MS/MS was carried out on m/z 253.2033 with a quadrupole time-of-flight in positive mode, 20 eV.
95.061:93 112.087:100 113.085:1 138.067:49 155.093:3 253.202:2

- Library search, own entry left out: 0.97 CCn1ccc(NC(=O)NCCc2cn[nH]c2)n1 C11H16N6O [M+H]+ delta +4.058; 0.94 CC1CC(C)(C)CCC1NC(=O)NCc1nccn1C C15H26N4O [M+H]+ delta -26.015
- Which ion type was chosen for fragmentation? [M+H]+
- neutral_monoisotopic_mass: 252.1950
- So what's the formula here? C13H24N4O
- Connectivity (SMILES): CCC(CC)(CC)NC(=O)NCc1nccn1C
